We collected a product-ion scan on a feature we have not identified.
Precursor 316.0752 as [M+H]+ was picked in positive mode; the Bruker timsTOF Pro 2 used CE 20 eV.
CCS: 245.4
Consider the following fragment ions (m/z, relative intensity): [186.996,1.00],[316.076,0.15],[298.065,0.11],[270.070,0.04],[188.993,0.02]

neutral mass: 315.0674
precursor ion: C14H16ClFNO4+
fragments: 298.065 C14H14ClFNO3+; 270.070 C13H14ClFNO2+; 186.996 C8H5ClFO2+
neutral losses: H2O (water) to 298.065, CH2O2 (formic acid (or H2O + CO)) to 270.070
formula: C14H15ClFNO4
rdbe: 7
groups: carboxylic acid, amide, methoxy, benzene ring, piperidine, aryl fluoride, aryl chloride
smiles: COc1cc(F)c(C(=O)N2CCCC(C(=O)O)C2)c(Cl)c1
name: (3S)-1-(2-chloro-6-fluoro-4-methoxybenzoyl)piperidine-3-carboxylic acid
